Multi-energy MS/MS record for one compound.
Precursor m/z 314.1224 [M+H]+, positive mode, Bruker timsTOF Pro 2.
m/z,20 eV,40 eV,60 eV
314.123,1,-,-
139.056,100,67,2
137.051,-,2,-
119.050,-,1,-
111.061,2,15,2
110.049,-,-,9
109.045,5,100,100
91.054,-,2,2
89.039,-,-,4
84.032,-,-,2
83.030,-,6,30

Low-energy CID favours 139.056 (C8H8FO+), whereas high-energy CID favours 109.045 (C7H6F+).
Question: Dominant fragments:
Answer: 139.056 C8H8FO+, 111.061 C7H8F+, 109.045 C7H6F+, 83.030 C5H4F+
Question: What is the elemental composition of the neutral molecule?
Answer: C15H20FNO3S
Question: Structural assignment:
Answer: COc1ccc(F)cc1CS(=O)CC(=O)NC1CCCC1
